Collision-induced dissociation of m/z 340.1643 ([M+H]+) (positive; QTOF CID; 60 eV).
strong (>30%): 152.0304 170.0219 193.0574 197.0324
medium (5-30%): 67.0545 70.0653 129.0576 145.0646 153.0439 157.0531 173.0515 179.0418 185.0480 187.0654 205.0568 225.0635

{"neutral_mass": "339.1558", "precursor_ion": "C17H21F3N3O+", "fragments": "197.0324 C9H4F3N2+, 193.0574 C10H7F2N2+, 152.0304 C8H4F2N+", "formula": "C17H20F3N3O", "rdbe": "8", "groups": "tertiary amine; aniline nitrogen; nitrile; benzene ring; piperazine; trifluoromethyl", "smiles": "c1(C(F)(F)F)ccc(N2CCN(C3CCOCC3)CC2)cc1C#N", "name": "5-[4-(oxan-4-yl)piperazin-1-yl]-2-(trifluoromethyl)benzonitrile"}
